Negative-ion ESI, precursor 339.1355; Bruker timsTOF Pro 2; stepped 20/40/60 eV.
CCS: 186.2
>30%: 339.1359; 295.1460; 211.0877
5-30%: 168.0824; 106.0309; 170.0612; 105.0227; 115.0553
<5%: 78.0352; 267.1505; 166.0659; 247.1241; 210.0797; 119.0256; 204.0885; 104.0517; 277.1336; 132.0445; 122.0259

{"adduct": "[M-H]-", "formula": "C19H20N2O4", "precursor_ion": "C19H19N2O4-", "smiles": "O=C(O)c1cccc(C(=O)N(Cc2ccccc2)CC2CCCO2)n1"}
